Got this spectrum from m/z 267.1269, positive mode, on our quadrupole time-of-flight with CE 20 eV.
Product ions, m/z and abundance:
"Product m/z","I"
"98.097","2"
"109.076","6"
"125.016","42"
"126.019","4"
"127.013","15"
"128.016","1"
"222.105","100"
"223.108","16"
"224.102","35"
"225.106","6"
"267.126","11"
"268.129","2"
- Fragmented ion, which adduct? [M+H]+
- Neutral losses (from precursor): CH3NO (formamide (or NH3 + CO)) to 222.105
- Elemental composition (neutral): C14H19ClN2O
- SMILES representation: NC(=O)C1(NCc2ccc(Cl)cc2)CCCCC1
- Assigned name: 1-{[(4-chlorophenyl)methyl]amino}cyclohexane-1-carboxamide
